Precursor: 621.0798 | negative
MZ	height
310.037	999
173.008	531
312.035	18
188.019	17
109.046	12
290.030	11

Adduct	[2M-H]-
Formula	C11H12F3NO4S
Fragments	173.008 C7H6FO2S-
Smiles	Cc1ccc(S(=O)(=O)NC(CC(F)F)C(=O)O)cc1F
Name	4,4-difluoro-2-(3-fluoro-4-methylbenzenesulfonamido)butanoic acid
Instrument	Bruker timsTOF Pro 2
Collision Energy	40 eV
Ccs	216.9
